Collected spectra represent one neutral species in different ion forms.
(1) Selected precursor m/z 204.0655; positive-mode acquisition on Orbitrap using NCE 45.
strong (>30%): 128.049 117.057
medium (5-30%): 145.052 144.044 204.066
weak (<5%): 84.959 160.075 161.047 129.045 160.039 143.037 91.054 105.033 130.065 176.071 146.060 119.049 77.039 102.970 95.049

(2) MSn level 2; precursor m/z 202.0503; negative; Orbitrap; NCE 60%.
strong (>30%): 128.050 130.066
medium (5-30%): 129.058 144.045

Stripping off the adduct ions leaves 203.0582 from 204.0655 as [M+H]+; 203.0576 from 202.0503 as [M-H]-.
1. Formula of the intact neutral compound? C11H9NO3
2. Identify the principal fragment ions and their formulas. from the [M+H]+ precursor, 160.075 C10H10NO+, 145.052 C9H7NO+, 144.044 C9H6NO+, 128.049 C9H6N+, 117.057 C8H7N+
3. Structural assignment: COc1cnc2ccccc2c1C(=O)O
4. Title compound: 3-methoxyquinoline-4-carboxylic acid
